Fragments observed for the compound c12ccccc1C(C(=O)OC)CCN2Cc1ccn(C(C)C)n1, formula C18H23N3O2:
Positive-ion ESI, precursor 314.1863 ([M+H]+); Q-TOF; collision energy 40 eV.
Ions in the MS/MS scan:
dominant (above 30% of base peak): [81.046 [C4H5N2+] 123.092 [C7H11N2+]]
intermediate (5-30%): [212.119 [C13H14N3+]]
minor (below 5%): [144.082 [C10H10N+] 130.066 [C9H8N+] 254.166 [C16H20N3+] 132.082 [C9H10N+]]
CCS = 168.4
